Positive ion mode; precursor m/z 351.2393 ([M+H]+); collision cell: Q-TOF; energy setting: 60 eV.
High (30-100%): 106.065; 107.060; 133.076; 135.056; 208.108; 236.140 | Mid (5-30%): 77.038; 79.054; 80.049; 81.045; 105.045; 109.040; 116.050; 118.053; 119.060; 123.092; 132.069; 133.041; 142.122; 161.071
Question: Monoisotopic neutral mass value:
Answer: 350.2318
Question: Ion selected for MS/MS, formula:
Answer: C18H31N4O3+
Question: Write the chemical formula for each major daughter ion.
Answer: 236.140 C12H18N3O2+, 208.108 C10H14N3O2+, 135.056 C7H7N2O+, 133.076 C8H9N2+, 109.040 C5H5N2O+, 107.060 C6H7N2+, 106.065 C7H8N+, 80.049 C5H6N+
Question: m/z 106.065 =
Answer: C7H8N+
Question: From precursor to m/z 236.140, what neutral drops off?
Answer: C6H13NO
Question: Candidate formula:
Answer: C18H30N4O3
Question: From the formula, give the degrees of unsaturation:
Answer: 6
Question: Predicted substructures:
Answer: amide, tertiary amine, morpholine, pyrazole
Question: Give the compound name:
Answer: N-{2-[(2R,6S)-2,6-dimethylmorpholin-4-yl]ethyl}-N-methyl-3-(oxan-4-yl)-1H-pyrazole-4-carboxamide
Question: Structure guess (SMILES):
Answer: CC1CN(CCN(C)C(=O)c2c[nH]nc2C2CCOCC2)CC(C)O1
